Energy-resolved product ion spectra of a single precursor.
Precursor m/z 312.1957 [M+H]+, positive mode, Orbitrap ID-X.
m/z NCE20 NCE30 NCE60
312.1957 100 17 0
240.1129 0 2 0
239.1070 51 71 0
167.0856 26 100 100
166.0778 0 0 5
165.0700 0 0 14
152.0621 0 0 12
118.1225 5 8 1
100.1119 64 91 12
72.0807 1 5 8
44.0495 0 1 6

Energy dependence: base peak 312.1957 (C20H26NO2+) at low CE -> 167.0856 (C13H11+) at high CE.
Can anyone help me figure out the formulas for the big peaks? 239.1070 C16H15O2+; 167.0856 C13H11+; 165.0700 C13H9+; 100.1119 C6H14N+. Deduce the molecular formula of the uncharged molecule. C20H25NO2. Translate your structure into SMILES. CCN(CC)CCOC(=O)C(c1ccccc1)c1ccccc1. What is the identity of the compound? adiphenine.
